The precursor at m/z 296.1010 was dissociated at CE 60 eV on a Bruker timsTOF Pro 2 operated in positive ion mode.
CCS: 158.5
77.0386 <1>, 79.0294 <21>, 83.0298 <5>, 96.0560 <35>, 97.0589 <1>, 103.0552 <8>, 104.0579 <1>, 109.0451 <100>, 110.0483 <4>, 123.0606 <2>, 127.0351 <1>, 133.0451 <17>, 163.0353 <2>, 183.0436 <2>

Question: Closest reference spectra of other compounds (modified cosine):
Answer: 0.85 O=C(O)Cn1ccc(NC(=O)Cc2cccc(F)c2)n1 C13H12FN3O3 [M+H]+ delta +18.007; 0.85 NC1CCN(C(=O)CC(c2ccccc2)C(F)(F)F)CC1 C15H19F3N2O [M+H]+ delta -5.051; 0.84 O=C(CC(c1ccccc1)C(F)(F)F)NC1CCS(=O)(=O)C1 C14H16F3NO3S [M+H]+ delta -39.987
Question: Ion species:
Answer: [M+H]+
Question: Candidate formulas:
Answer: C10H18ClN3O5 (+0.8 ppm), C9H18N3O6P (+1.4 ppm), C14H12F3N3O (+1.6 ppm), C14H18ClN3S (+9.2 ppm); 38 CHNOPSFCl formulas within 10 ppm
Question: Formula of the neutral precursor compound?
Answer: C14H12F3N3O
Question: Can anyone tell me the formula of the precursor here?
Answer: C14H13F3N3O+
Question: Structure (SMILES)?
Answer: FC(F)(F)C(CC(=O)Nc1cnccn1)c1ccccc1
